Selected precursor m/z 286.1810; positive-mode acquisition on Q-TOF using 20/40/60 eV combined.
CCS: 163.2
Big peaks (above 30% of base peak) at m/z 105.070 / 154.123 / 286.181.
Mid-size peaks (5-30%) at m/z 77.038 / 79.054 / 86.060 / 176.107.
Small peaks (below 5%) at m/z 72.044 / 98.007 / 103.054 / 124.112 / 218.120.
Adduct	[M+H-H2O]+
Formula	C18H25NO3
Smiles	C(=O)(Cc1ccccc1C)N1CCOCC1C1CCCC1O
